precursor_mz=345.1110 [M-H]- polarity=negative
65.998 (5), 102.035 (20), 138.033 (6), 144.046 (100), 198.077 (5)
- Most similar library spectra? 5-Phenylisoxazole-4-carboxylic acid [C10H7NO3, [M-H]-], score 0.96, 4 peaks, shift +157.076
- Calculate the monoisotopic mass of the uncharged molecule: 346.1178
- Which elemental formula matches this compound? C18H14N6O2
- Resolved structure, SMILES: Cn1nnnc1-c1cccc(NC(=O)c2cc(-c3ccccc3)on2)c1
- What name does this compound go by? N-[3-(1-methyl-1H-1,2,3,4-tetrazol-5-yl)phenyl]-5-phenyl-1,2-oxazole-3-carboxamide
- Which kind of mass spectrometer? Bruker timsTOF Pro 2
- Energy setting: stepped 20/40/60 eV
- Collision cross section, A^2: 190.4
